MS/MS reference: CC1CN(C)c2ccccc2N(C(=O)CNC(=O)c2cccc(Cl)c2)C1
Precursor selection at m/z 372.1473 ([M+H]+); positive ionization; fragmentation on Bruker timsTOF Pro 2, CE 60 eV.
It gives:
strong (>30%): 111.0002 119.0610 138.9954
medium (5-30%): 120.0684 133.0769 135.0923 162.1158
weak (<5%): 75.0238 94.0658 106.0656 118.0658 145.0790 147.0927 177.1394
CCS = 188.1
